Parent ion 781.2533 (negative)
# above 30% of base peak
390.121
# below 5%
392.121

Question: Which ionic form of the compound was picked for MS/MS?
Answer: [2M-H]-
Question: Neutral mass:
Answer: 391.1299
Question: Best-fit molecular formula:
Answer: C19H22ClN3O4
Question: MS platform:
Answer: Bruker timsTOF Pro 2
Question: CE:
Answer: 20 eV
Question: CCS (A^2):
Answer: 267.6
